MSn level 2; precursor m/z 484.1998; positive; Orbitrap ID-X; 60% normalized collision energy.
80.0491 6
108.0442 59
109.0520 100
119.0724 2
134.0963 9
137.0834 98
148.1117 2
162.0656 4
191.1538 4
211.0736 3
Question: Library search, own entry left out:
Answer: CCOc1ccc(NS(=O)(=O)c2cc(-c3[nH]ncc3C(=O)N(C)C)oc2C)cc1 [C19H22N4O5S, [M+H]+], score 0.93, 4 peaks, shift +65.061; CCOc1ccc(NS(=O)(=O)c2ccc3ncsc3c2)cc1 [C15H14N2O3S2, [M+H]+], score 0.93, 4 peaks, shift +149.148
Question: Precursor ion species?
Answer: [M+H]+
Question: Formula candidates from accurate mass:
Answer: C24H32ClF2N3OS (+0.5 ppm), C24H29N5O4S (-3.1 ppm), C24H26F5N3O2 (-4.1 ppm); 122 CHNOPSFCl formulas within 5 ppm
Question: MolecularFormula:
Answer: C24H29N5O4S
Question: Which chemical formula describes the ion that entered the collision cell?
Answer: C24H30N5O4S+
Question: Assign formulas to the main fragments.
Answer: 191.1538 C12H19N2+, 162.0656 C8H8N3O+, 137.0834 C8H11NO+, 134.0963 C9H12N+, 109.0520 C6H7NO+, 108.0442 C6H6NO+, 80.0491 C5H6N+
Question: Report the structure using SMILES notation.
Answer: CCOc1ccc(NS(=O)(=O)c2cc(C(=O)N3CCN(c4cccc(C)c4)C(C)C3)n[nH]2)cc1
